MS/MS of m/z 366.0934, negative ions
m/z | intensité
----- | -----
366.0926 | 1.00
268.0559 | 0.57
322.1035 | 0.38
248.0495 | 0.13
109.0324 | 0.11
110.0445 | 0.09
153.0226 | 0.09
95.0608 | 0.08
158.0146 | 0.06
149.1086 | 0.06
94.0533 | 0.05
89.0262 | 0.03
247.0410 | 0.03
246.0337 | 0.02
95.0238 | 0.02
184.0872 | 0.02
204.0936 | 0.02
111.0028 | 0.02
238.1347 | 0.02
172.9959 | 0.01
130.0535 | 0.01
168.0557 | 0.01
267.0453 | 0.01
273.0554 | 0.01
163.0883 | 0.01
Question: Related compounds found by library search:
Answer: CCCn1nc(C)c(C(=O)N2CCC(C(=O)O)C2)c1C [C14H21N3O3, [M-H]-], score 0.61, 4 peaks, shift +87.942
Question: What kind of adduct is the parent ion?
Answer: [M-H]-
Question: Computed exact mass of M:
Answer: 367.1002
Question: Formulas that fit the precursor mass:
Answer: C10H18ClN7O6 (-0.1 ppm), C16H18FN3O4S (+1.3 ppm), C11H13N9O6 (+4.9 ppm), C14H15F2N7OS (-5.5 ppm); 114 CHNOPSFCl formulas within 10 ppm
Question: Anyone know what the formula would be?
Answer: C16H18FN3O4S
Question: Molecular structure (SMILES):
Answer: CCc1nc(S(=O)(=O)Nc2ccc(C(=O)O)cc2F)cn1CC1CC1
Question: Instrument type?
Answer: Bruker timsTOF Pro 2
Question: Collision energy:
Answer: 20/40/60 eV combined
Question: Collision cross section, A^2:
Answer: 195.5
